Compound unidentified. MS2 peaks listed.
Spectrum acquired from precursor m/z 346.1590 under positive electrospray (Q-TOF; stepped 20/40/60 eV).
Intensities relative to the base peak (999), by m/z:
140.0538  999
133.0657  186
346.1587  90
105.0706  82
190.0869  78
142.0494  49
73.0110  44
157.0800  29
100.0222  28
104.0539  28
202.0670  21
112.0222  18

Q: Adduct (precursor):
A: [M+H]+
Q: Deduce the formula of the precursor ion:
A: C18H24N3O2S+
Q: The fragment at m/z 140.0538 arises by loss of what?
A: C11H14N2O2
Q: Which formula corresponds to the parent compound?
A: C18H23N3O2S
Q: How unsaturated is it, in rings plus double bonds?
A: 9
Q: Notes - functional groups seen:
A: amide; benzene ring; thiazole
Q: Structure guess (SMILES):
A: Cc1cc(C)cc(C(=O)NCC(=O)NC(C)(C)c2nc(C)cs2)c1
